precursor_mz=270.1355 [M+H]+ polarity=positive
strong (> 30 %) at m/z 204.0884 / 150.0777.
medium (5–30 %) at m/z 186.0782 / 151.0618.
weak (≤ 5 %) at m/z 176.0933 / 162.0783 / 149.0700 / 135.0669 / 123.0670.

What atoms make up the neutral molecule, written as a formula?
C14H15N5O
Structure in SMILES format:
Cc1ncc(-c2noc(C3CC4C=CC3C4)n2)c(N)n1
Which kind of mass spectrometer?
Bruker timsTOF Pro 2
CE:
40 eV
CCS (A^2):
165.7
